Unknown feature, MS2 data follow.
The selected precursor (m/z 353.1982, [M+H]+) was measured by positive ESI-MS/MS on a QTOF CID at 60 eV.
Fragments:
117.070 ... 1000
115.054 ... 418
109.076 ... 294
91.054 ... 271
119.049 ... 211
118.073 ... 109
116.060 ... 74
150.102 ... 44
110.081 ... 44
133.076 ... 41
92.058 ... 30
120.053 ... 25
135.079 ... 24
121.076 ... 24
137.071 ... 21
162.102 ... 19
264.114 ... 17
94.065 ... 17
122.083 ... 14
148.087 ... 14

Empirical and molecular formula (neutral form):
C20H24N4O2
Give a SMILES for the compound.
Cc1ccc(-c2cnc(CNC3CCOC3c3cnn(C)c3C)o2)cc1
